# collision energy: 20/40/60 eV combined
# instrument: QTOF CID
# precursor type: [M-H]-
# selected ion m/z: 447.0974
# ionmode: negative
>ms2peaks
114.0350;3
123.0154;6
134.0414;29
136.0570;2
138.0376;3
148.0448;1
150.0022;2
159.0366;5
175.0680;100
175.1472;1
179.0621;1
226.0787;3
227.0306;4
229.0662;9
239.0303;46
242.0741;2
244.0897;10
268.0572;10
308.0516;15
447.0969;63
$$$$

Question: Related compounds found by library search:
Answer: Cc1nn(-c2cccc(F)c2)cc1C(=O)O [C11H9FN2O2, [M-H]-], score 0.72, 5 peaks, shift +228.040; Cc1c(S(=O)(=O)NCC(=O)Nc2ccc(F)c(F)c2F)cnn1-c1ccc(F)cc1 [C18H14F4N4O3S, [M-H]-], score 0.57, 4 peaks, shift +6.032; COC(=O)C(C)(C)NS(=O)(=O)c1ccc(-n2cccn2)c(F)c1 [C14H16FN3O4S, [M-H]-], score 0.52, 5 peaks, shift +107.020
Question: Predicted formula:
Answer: C20H21FN4O3S2
Question: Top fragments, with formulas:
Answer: 308.0516 C13H11FN3O3S-; 175.0680 C10H8FN2-; 159.0366 C9H4FN2-; 138.0376 C7H8NS-; 114.0350 C8H4N-
Question: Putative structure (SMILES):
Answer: CSc1ccccc1NC(=O)CN(C)S(=O)(=O)c1cnn(-c2ccc(F)cc2)c1C
